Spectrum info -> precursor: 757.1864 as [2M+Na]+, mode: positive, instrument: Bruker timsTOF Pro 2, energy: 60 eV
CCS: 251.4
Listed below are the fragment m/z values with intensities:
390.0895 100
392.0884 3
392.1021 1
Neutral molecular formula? C16H18FN3O4S. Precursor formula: C32H36F2N6NaO8S2+.
